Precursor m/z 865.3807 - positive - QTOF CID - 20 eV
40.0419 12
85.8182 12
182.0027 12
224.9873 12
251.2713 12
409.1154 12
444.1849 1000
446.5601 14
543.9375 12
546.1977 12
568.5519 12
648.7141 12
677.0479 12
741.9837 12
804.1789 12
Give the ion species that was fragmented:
[2M+Na]+
Molecular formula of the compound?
C23H27N5OS
